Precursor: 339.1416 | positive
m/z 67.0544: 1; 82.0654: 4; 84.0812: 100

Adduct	[M+H]+
Formula	C13H26N2O4S2
Diagnostic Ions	84.0812 = tetrahydropyridinium (piperidine type)
Groups	sulfonamide, piperidine
Name	2-[1-(2,2-dimethylpropanesulfonyl)piperidin-3-yl]-1lambda6,2-thiazolidine-1,1-dione
Smiles	C1CC(N2CCCS2(=O)=O)CN(S(=O)(=O)CC(C)(C)C)C1
Instrument	Bruker timsTOF Pro 2
Collision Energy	60 eV
Ccs	172.1
